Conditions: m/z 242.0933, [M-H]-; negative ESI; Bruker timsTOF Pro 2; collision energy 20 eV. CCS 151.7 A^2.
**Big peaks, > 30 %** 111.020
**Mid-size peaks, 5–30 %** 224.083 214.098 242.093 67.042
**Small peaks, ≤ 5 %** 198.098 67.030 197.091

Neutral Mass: 243.1008
Precursor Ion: C13H12N3O2-
Fragments: 224.083 C13H10N3O-, 214.098 C12H12N3O-, 67.030 C3H3N2-
Neutral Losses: H2O (water) to 224.083, CO (carbon monoxide) to 214.098
Formula: C13H13N3O2
Rdbe: 9
Groups: amide, alcohol, benzene ring, pyrazole
Smiles: c1ccc2c(c1)N(C(=O)c1cc[nH]n1)CC(O)C2
